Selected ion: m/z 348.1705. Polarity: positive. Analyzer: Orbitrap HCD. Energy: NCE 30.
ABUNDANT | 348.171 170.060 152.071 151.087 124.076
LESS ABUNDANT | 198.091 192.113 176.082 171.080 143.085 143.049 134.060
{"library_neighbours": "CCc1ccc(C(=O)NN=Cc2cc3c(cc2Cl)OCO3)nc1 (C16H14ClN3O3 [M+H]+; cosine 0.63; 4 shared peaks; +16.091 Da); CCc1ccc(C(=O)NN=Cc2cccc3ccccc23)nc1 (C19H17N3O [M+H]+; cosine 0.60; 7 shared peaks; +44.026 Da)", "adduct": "[M+H]+", "candidate_formulas": "C21H21N3O2 (-0.4 ppm), C11H27FN3O6P (+3.1 ppm), C9H24F2N7O3P (-4.1 ppm), C10H24ClF2N7O2 (-4.6 ppm), C10H23F2N5O6 (+4.6 ppm); 23 CHNOPSFCl formulas within 5 ppm", "formula": "C21H21N3O2", "fragments": "198.091 C13H12NO+; 176.082 C9H10N3O+; 170.060 C11H8NO+; 151.087 C8H11N2O+; 143.049 C10H7O+", "groups": "amide, benzene ring, pyridine", "smiles": "CCOc1ccc2ccccc2c1C=NNC(=O)c1ccc(CC)cn1", "name": "N'-[(2-ethoxy-1-naphthyl)methylene]-5-ethyl-2-pyridinecarbohydrazide"}
